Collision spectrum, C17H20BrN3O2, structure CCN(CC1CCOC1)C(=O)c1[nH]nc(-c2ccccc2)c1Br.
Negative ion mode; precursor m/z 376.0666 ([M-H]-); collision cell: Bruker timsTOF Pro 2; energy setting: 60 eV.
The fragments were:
peak;MZ;I(rel);annotation
1;78.9193;100;Br-
2;116.9210;2;
3;117.9305;19;
4;141.0448;3;C9H5N2-
5;220.9725;7;C9H6BrN2-
Ion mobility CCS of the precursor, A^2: 183.5
